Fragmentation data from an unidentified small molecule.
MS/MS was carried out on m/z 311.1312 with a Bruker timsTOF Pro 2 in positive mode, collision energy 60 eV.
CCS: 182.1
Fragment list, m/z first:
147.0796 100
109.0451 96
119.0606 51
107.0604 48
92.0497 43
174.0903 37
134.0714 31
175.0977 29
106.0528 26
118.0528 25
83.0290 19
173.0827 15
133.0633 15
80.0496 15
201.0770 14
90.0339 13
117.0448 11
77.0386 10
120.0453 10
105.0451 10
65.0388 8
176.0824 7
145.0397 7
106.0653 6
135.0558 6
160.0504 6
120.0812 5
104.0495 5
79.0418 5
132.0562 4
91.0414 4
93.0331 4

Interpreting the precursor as [M+H]+ gives M = 311.1312 - 1.0073, i.e. 310.1239 Da.
formula_candidates=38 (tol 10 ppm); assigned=C17H15FN4O; error=+3.0 ppm; rdbe=12
Fragment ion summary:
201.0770 C10H9N4O+, loss of C7H7F
175.0977 C9H11N4+, loss of C8H5FO
173.0827 C9H9N4+, loss of C8H7FO
109.0451 C7H6F+, loss of C10H10N4O; fluorobenzyl
92.0497 C6H6N+, loss of C11H10FN3O
Product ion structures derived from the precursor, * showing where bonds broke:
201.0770 *C(=O)Nc1ccc(-c2nc(C)n[nH]2)cc1
175.0977 *Nc1ccc(-c2nc(C)n[nH]2)cc1
173.0827 *Nc1ccc(-c2nc(C)n[nH]2)cc1
109.0451 *Cc1cccc(F)c1
Correct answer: C(=O)(Cc1cccc(F)c1)Nc1ccc(-c2nc(C)n[nH]2)cc1 with formula C17H15FN4O
